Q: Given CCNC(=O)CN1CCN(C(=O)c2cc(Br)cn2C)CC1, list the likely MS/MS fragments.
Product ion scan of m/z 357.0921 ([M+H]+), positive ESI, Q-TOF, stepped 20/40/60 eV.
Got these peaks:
above 30% of base peak: 185.956 [C6H5BrNO+]
5-30%: 78.034 [C5H4N+]	79.042 [C5H5N+]	99.092 [C5H11N2+]	130.950	157.961 [C5H5BrN+]	170.129 [C8H16N3O+]	198.124 [C9H16N3O2+]	284.040 [C11H15BrN3O+]	357.093 [C14H22BrN4O2+]
below 5%: 125.071 [C6H9N2O+]	171.977
CCS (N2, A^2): 184.3
